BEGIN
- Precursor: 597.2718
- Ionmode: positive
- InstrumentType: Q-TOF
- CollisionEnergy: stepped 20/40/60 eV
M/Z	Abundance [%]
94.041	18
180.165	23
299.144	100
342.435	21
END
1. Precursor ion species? [2M+H]+
2. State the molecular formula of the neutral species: C17H18N2O3
